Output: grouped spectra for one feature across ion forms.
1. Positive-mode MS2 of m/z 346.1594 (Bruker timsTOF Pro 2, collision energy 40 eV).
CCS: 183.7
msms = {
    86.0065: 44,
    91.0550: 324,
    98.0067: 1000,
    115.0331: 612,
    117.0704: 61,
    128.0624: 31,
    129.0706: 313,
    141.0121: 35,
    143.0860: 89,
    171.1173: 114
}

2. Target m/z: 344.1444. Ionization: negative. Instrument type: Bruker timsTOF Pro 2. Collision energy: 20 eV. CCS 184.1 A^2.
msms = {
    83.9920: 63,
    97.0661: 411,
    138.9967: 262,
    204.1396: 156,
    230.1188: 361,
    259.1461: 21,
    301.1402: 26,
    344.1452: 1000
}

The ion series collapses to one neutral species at 345.1521 from 346.1594 as [M+H]+, 345.1517 from 344.1444 as [M-H]-.
Q: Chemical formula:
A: C18H23N3O2S
Q: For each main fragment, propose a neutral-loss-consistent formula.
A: from the [M-H]- precursor, 230.1188 C14H16NO2-, 204.1396 C13H18NO-, 138.9967 C5H3N2OS-, 97.0661 C6H9O-, 83.9920 C3H2NS-
Q: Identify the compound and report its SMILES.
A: O=C(NCc1nccs1)NC(c1ccccc1)C1(CO)CCCC1
